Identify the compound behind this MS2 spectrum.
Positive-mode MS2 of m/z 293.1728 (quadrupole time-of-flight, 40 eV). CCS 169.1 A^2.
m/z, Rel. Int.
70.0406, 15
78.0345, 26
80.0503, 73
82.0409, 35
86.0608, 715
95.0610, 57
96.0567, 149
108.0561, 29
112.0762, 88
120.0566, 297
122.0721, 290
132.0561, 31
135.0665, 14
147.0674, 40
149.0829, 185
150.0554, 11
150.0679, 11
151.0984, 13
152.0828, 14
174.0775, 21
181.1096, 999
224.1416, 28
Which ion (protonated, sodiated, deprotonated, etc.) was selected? [M+H]+. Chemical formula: C13H20N6O2. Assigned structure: COC1CC(c2ncn[nH]2)N(Cc2noc(C(C)C)n2)C1.
